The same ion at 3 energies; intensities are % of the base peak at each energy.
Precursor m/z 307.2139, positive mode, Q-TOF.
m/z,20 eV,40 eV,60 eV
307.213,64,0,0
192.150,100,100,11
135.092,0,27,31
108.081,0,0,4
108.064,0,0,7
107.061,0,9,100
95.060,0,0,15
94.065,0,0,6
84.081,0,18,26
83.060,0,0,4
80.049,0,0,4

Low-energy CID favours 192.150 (C11H18N3+), whereas high-energy CID favours 107.061 (C6H7N2+).
Adduct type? [M+H]+. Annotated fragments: 192.150 C11H18N3+, 135.092 C8H11N2+, 107.061 C6H7N2+, 95.060 C5H7N2+, 84.081 C5H10N+. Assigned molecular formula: C16H26N4O2. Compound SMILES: C1COCCN1C(=O)C(C)N1CCC(c2cnn(C)c2)CC1.
